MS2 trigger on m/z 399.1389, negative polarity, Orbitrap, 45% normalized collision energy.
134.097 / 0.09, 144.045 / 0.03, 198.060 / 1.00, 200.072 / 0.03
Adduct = [M-H]-
Candidate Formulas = C16H27F3N2O2S2 (-1.1 ppm), C21H24N2O4S (+1.2 ppm), C12H24F4N2O8 (-1.8 ppm); 71 CHNOPSFCl formulas within 5 ppm
Formula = C21H24N2O4S
Fragments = 200.072 C12H10NO2-; 198.060 C9H12NO2S-; 134.097 C9H12N-
Smiles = CC(C)c1cccc(S(=O)(=O)NC(=O)CCC2Cc3ccccc3NC2=O)c1
